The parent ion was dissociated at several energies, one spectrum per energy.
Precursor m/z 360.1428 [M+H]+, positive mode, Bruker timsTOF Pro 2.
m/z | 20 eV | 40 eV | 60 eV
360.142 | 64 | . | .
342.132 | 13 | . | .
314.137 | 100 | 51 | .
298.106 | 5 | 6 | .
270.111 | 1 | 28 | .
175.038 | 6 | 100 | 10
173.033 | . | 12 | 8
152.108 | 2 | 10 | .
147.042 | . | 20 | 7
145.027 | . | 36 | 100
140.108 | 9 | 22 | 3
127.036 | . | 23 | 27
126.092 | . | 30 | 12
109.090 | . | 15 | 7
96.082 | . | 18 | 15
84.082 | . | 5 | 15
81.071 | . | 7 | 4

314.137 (C16H19F3NO2+) rules the low-energy spectrum, and 145.027 (C7H4F3+) rules the high-energy one.
1. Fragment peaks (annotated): 342.132 C17H19F3NO3+, 314.137 C16H19F3NO2+, 270.111 C14H15F3NO+, 175.038 C8H6F3O+, 147.042 C7H6F3+, 145.027 C7H4F3+, 140.108 C8H14NO+, 126.092 C7H12NO+
2. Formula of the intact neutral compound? C17H20F3NO4
3. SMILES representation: O=C(O)CCC1CCCN(C(=O)COc2cccc(C(F)(F)F)c2)C1
